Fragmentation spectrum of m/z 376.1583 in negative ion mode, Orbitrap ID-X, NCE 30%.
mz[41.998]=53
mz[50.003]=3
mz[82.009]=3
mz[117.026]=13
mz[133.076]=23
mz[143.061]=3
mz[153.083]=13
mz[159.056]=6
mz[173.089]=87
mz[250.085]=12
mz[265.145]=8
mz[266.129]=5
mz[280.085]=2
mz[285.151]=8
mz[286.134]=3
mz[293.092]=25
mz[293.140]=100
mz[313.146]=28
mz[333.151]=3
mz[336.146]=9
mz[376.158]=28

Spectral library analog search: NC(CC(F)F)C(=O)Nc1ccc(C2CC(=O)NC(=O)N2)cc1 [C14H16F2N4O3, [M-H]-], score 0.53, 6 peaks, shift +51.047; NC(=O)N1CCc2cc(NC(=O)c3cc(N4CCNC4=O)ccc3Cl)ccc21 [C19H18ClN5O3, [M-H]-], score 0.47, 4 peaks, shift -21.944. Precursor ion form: [M-H]-. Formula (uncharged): C18H21F2N5O2. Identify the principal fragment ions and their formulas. 313.146 C17H18FN4O-, 293.140 C17H17N4O-, 293.092 C15H11N5O2-, 173.089 C8H11F2N2-, 41.998 CNO-. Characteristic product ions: 41.998 = cyanate. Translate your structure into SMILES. CC(C)Cn1ncc(C(=O)Nc2ccc3c(c2)CCN3C(N)=O)c1C(F)F.
